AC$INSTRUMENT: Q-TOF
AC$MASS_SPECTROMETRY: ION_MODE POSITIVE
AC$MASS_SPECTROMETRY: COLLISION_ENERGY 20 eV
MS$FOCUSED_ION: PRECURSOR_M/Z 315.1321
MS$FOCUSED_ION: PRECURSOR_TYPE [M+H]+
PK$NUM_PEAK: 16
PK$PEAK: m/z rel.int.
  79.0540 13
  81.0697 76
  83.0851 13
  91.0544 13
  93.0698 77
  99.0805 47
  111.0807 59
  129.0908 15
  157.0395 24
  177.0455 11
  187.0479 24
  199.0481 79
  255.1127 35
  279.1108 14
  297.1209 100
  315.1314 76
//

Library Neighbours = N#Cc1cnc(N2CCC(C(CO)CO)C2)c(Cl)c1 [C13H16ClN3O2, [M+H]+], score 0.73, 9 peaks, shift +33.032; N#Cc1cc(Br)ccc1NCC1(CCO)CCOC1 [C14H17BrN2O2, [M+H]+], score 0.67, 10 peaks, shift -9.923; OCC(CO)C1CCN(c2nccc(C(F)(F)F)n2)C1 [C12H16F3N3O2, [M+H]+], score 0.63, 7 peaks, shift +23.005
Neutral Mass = 314.1242
Formula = C15H17F3N2O2
Smiles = N#Cc1ccc(C(F)(F)F)c(NCC2(CCO)CCOC2)c1
Name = 3-({[3-(2-hydroxyethyl)oxolan-3-yl]methyl}amino)-4-(trifluoromethyl)benzonitrile
